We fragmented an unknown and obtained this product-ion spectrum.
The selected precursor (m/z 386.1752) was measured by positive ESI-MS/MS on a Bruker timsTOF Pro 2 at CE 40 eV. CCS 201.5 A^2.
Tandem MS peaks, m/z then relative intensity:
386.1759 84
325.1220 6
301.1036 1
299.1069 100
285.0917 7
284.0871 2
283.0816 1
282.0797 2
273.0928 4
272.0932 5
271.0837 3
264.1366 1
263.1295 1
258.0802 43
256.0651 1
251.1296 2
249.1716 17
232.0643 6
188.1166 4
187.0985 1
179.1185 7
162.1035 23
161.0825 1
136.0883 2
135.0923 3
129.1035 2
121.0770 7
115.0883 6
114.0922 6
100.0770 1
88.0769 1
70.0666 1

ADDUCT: [M+H]+
FORMULA: C20H24ClN5O
GROUPS: alcohol, tertiary amine, aniline nitrogen, benzene ring, piperazine, pyrazole, pyrimidine
SMILES: c1ccc(Cl)cc1-c1nn2c(N3CCN(CCO)CC3)cc(C)nc2c1C
NAME: 2-{4-[2-(3-chlorophenyl)-3,5-dimethylpyrazolo[1,5-a]pyrimidin-7-yl]piperazin-1-yl}ethan-1-ol
